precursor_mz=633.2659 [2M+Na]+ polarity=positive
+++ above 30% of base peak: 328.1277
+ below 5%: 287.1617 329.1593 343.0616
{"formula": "C15H19N3O4", "instrument": "Bruker timsTOF Pro 2", "collision_energy": "40 eV", "ccs": "243.8"}
